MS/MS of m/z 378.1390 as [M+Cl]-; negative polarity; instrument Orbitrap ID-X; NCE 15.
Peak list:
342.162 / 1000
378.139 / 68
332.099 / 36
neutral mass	343.1696
formula	C19H22FN3O2
fragments	342.162 C19H21FN3O2-
neutral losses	ClH (hydrogen chloride) to 342.162
smiles	Cc1ccc(O)c(NC(=O)CN2CCN(c3ccc(F)cc3)CC2)c1
